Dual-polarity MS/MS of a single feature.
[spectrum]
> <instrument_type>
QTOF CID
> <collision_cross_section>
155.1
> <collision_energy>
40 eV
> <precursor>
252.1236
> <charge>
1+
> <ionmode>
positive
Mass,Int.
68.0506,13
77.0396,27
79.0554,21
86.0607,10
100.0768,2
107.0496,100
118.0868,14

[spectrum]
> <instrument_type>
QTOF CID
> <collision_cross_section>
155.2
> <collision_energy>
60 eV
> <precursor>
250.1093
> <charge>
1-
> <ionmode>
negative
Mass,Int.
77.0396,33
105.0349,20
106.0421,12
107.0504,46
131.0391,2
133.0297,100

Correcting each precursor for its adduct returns 251.1163 from 252.1236 as [M+H]+; 251.1166 from 250.1093 as [M-H]-.
- Provide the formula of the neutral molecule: C13H17NO4
- Assign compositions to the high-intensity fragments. from the [M-H]- precursor, 133.0297 C8H5O2-; 107.0504 C7H7O-; 106.0421 C7H6O-; 105.0349 C7H5O-; 77.0396 C6H5-
- Please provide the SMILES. O=C(Cc1ccccc1O)N1CC(O)C(OC)C1
